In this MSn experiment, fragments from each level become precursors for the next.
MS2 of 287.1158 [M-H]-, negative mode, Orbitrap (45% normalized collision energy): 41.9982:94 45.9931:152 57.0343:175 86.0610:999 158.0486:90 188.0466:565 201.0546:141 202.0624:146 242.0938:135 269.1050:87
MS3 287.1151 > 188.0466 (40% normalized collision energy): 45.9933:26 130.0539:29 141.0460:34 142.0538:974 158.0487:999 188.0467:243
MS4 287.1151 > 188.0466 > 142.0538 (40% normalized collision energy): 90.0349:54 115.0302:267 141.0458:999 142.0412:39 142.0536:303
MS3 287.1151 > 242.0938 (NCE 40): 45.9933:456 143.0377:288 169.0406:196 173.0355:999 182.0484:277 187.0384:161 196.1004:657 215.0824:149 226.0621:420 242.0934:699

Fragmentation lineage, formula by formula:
C14H15N4O3- -(C5H9NO)-> C9H6N3O2- -(NO2)-> C9H6N2-
C14H15N4O3- -(CH3NO)-> C13H12N3O2-
Q: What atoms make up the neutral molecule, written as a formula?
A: C14H16N4O3
Q: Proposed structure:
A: c1cnc2c([N+](=O)[O-])cccc2c1NCC(C)(C)C(N)=O
